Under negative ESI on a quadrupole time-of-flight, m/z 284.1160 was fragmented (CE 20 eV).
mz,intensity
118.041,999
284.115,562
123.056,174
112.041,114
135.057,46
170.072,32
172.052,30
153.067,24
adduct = [M-H]-
candidate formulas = C9H18F3N5S (-0.8 ppm), C8H21Cl2N7 (-1.0 ppm), C14H15N5O2 (+2.5 ppm), C11H19ClF3N3 (+4.6 ppm), C11H21F2NO3S (+7.9 ppm); 21 CHNOPSFCl formulas within 10 ppm
formula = C14H15N5O2
fragments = 172.052 C9H6N3O-, 170.072 C10H8N3-, 135.057 C7H7N2O-, 123.056 C6H7N2O-, 118.041 C6H4N3-, 112.041 C5H6NO2-
smiles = Cc1noc(C2OCCC2CNc2cccnc2C#N)n1
